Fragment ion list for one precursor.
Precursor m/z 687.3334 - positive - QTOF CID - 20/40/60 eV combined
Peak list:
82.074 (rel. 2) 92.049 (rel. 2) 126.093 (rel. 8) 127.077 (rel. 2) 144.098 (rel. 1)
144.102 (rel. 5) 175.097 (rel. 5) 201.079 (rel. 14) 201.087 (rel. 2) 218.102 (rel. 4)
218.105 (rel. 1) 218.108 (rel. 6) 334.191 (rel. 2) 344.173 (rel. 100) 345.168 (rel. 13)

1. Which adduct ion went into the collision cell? [2M+H]+
2. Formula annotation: C17H21N5O3
3. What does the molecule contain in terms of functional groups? carboxylic acid, urea, pyridine, pyrazole
4. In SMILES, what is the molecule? O=C(Nc1cnn(Cc2cccnc2)c1)NC1CCC(C(=O)O)CC1
